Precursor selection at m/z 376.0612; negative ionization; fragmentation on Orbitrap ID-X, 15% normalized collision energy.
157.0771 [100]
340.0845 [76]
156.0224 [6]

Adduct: [M+Cl]-
Formula: C18H16ClN3O2
Rdbe: 12
Smiles: COc1ccc(Cl)cc1NC(=O)Nc1cc(C)nc2ccccc12
